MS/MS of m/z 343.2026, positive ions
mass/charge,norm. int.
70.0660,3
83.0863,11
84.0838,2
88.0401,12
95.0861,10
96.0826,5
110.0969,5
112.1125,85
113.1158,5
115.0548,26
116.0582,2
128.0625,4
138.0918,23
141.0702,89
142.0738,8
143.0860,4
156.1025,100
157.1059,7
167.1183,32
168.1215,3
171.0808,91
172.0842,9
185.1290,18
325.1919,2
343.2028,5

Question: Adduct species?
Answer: [M+H]+
Question: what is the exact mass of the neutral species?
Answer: 342.1943
Question: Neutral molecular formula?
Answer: C20H26N2O3
Question: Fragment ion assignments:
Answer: 171.0808 C12H11O+, 167.1183 C9H15N2O+, 156.1025 C8H14NO2+, 141.0702 C11H9+, 112.1125 C7H14N+
Question: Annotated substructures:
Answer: alcohol, methoxy, urea, benzene ring
Question: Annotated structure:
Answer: COc1ccc2ccccc2c1CNC(=O)N1CCCC(C)(O)CC1
Question: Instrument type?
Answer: Bruker timsTOF Pro 2
Question: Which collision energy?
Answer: 20/40/60 eV combined
Question: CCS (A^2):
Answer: 180.4
